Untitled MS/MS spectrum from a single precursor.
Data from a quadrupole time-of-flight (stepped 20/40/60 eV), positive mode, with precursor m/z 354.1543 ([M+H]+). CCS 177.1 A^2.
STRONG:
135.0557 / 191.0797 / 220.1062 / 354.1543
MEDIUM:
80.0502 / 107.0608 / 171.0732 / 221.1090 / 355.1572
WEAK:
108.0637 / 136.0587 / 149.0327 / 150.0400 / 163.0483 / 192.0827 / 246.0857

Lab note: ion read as [M+H]+, so M = 354.1543 - 1.0073 = 353.1470 Da.
Mass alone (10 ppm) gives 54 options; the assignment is C16H18F3N5O, error +1.9 ppm, RDBE 9.
Peak-by-peak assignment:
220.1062 C9H13F3N3+, loss of C7H6N2O
191.0797 C8H10F3N2+, loss of C8H9N3O
171.0732 C8H9F2N2+, loss of C8H10FN3O
135.0557 C7H7N2O+, loss of C9H12F3N3
107.0608 C6H7N2+, loss of C10H12F3N3O
Substructures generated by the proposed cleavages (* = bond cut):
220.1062 *N1CCCC(c2ncc(C(F)(F)F)[nH]2)C1
135.0557 *C(=O)c1c[nH]nc1C1CC1
107.0608 *c1c[nH]nc1C1CC1
With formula C16H18F3N5O, the structure that explains the spectrum is O=C(c1c[nH]nc1C1CC1)N1CCCC(c2ncc(C(F)(F)F)[nH]2)C1.
